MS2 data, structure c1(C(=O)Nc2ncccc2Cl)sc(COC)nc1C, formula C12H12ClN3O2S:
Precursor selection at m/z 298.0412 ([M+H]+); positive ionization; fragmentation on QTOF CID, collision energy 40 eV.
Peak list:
181.017 ... 249
170.027 ... 516 = C7H8NO2S+
155.001 ... 76 = C6H4ClN2O+
142.033 ... 150 = C6H8NOS+
112.022 ... 100 = C5H6NS+
111.995 ... 60 = C5H3ClN+
98.060 ... 999
CCS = 163.6
